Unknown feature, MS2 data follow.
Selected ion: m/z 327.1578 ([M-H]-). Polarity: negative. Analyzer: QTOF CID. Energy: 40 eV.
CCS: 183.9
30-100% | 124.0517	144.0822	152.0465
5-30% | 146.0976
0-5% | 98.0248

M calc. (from [M-H]-): 327.1578 + 1.0073 = 328.1651 Da
Candidates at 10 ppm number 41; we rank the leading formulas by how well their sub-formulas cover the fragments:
C16H20N6O2 +0.9 ppm, 100%
C13H21FN6O3 -2.6 ppm, 100%
C15H24N2O6 +5.0 ppm, 100%
Both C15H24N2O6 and C16H20N6O2 rationalize the MS/MS pattern to the same extent, and the correct formula is C16H20N6O2 (+0.9 ppm, RDBE 10).
MS2 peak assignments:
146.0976 C10H12N-, loss of C6H7N5O2
144.0822 C10H10N-, loss of C6H9N5O2
Rough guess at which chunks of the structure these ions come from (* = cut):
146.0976 *N1CCc2cc(C)c(C)cc21
144.0822 *N1CCc2cc(C)c(C)cc21
The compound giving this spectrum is N-[(2S)-1-(5,6-dimethyl-2,3-dihydro-1H-indol-1-yl)-1-oxopropan-2-yl]-2-(1H-1,2,3,4-tetrazol-1-yl)acetamide, C16H20N6O2, SMILES Cc1cc2c(cc1C)N(C(=O)C(C)NC(=O)Cn1cnnn1)CC2.
